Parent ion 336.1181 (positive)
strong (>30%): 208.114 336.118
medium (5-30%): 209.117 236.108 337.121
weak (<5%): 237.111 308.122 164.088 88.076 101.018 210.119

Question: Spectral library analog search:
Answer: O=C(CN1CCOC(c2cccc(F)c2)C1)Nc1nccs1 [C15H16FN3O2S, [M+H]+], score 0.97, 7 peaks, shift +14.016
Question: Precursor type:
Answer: [M+H]+
Question: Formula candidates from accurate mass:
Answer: C16H18FN3O2S (+1.3 ppm), C14H20F2NO4P (+3.1 ppm), C9H22ClN3O8 (+3.8 ppm), C16H15F2N3O3 (+8.0 ppm); 68 CHNOPSFCl formulas within 10 ppm
Question: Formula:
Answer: C16H18FN3O2S
Question: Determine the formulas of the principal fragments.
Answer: 236.108 C13H15FNO2+; 208.114 C12H15FNO+
Question: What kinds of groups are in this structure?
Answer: amide; tertiary amine; benzene ring; morpholine; thiazole; aryl fluoride
Question: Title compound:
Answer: 2-[2-(4-fluorophenyl)morpholin-4-yl]-N-(1,3-thiazol-2-yl)propanamide
Question: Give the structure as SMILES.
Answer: CC(C(=O)Nc1nccs1)N1CCOC(c2ccc(F)cc2)C1
Question: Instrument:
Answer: Bruker timsTOF Pro 2
Question: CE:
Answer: 20 eV
Question: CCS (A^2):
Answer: 180.1
